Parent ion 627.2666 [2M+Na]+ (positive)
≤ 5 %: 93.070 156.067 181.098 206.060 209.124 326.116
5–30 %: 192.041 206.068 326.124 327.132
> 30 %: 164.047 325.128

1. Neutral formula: C15H18N4O3
2. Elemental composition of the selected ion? C30H36N8NaO6+
3. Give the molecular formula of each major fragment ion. 325.128 C15H18N4NaO3+; 192.041 C8H6N3O3+
4. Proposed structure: C#CC(CC)(CC)NC(=O)Cn1c(=O)c(C#N)cn(C)c1=O
5. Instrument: Bruker timsTOF Pro 2
6. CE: 60 eV
7. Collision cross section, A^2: 240.7
